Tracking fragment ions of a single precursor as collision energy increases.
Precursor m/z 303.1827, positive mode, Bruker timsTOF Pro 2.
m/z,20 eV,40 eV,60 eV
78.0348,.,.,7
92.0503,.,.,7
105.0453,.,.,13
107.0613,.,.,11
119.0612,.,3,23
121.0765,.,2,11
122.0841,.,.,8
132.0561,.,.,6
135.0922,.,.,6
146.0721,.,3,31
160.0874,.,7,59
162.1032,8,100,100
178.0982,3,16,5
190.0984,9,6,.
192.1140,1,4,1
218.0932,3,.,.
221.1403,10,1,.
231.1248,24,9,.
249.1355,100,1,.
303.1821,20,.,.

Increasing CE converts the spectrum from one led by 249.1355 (C12H17N4O2+) to one led by 162.1032 (C9H12N3+).
Fragmented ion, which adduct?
[M+H]+
State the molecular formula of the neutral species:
C16H22N4O2
SMILES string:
c1cc(C(=O)N(C)CC2CC2)nc(N2CCN(C)C(=O)C2)c1
